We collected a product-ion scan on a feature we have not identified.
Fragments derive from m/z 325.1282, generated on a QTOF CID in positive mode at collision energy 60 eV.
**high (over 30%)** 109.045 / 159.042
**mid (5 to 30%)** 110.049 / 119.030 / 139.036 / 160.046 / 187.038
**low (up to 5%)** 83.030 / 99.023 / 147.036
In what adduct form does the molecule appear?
[M+H]+
Elemental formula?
C15H15F3N4O
Q: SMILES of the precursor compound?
n1nc(C2CC2)n(C)c1NC(=O)c1ccc(C)c(C(F)(F)F)c1
